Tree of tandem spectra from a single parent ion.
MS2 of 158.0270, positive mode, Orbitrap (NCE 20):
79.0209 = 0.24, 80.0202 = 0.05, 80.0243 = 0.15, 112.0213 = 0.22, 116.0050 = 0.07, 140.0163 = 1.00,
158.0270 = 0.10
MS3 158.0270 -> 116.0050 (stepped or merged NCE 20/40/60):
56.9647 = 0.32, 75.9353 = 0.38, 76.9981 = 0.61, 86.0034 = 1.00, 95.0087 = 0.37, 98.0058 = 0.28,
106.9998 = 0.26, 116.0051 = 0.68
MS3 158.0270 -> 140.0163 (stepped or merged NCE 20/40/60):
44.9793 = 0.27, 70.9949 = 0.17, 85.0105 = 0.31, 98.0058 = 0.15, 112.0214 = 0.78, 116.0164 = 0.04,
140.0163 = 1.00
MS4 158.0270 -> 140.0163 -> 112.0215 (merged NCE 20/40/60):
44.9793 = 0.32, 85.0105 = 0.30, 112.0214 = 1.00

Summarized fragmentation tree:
C6H8NO2S+ -(H2O)-> C6H6NOS+ -(CO)-> C5H6NS+
{"adduct": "[M+H]+", "formula": "C6H7NO2S", "smiles": "OC(=O)CCc1cscn1", "name": "3-(1,3-thiazol-4-yl)propanoic acid"}
